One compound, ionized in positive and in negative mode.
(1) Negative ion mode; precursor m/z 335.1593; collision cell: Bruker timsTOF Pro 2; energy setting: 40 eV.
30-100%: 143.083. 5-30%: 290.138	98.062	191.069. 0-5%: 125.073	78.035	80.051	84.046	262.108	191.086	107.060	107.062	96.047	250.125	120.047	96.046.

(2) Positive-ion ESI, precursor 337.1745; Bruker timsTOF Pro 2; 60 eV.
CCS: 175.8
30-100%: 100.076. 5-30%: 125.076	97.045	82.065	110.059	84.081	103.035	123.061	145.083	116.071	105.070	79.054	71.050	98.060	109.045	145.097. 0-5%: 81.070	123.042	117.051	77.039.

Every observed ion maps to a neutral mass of 336.1666 from 335.1593 as [M-H]-, 336.1672 from 337.1745 as [M+H]+.
Formula	C15H23F3N2O3
Fragments	from the [M+H]+ precursor, 125.076 C8H10F+, 110.059 C6H8NO+, 100.076 C5H10NO+, 97.045 C6H6F+, 82.065 C5H8N+
Smiles	NC(=O)C1(O)CCCN(C(=O)CC2CCC(C(F)(F)F)CC2)C1
